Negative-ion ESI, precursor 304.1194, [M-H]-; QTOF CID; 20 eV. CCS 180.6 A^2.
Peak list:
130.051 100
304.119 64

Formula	C16H19NO5
Smiles	O=C(O)C1CN(C(=O)CC2OCCc3ccccc32)CCO1
